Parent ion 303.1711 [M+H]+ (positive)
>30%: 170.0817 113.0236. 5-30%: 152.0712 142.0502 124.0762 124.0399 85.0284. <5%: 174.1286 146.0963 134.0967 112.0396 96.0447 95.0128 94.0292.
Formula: C17H22N2O3
Name: 2-{[3-(1,2,3,4-tetrahydroisoquinolin-2-yl)propyl]carbamoyl}cyclopropane-1-carboxylic acid
Smiles: N(CCCN1CCc2ccccc2C1)C(=O)C1CC1C(=O)O
Instrument: Bruker timsTOF Pro 2
Collision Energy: 40 eV
Ccs: 173.2
